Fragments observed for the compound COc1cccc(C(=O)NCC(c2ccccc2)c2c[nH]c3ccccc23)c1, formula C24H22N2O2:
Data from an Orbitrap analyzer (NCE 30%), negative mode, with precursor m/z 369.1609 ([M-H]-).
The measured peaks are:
41.998;13 CNO-
132.045;11 C8H6NO-
150.055;100 C8H8NO2-
205.088;27 C15H11N-
206.096;9 C15H12N-
220.075;41 C15H10NO-
369.158;32 C24H21N2O2-
